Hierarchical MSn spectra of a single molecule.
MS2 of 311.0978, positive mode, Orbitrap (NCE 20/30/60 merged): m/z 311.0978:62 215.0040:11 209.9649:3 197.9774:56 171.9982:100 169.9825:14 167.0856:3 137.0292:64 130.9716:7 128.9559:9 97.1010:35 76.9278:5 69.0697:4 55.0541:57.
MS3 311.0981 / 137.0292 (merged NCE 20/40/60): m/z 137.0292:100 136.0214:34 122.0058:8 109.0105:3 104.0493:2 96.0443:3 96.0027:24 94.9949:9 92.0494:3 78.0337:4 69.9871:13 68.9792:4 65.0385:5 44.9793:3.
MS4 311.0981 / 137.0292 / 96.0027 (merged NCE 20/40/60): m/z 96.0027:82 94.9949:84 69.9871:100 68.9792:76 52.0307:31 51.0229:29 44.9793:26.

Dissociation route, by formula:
C15H20ClN2OS+, minus C8H13ClNO gives C7H7NS+, minus C2H3N gives C5H4S+
Give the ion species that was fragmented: [M+H]+. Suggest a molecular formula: C15H19ClN2OS. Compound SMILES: C1CCCCC(NC(=O)c2cc3sc(Cl)cc3n2C)C1. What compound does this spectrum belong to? 2-chloro-N-cycloheptyl-4-methyl-4H-thieno[3,2-b]pyrrole-5-carboxamide.
